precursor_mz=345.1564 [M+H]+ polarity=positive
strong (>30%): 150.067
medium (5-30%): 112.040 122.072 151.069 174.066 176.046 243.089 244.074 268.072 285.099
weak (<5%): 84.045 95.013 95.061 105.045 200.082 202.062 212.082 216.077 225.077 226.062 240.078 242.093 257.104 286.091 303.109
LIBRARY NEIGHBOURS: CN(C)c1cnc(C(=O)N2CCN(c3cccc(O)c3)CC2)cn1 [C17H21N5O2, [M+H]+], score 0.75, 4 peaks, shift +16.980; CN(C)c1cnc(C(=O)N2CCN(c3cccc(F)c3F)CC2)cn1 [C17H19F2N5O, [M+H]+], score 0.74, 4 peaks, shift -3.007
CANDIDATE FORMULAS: C17H20N4O4 (+1.9 ppm), C8H19F3N10S (+7.1 ppm), C16H23F2N2O2P (+7.6 ppm); 61 CHNOPSFCl formulas within 10 ppm
FORMULA: C17H20N4O4
SMILES: CC(C)n1nc(-c2ccco2)cc1NC(=O)CC1CC(=O)NC(=O)C1
INSTRUMENT: Bruker timsTOF Pro 2
COLLISION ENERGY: 40 eV
CCS: 184.3
